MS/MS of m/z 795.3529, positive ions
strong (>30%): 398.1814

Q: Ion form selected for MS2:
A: [2M+H]+
Q: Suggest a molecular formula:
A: C18H22F3N5O2
Q: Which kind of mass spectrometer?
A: Bruker timsTOF Pro 2
Q: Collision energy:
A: 40 eV
Q: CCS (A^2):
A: 270.1
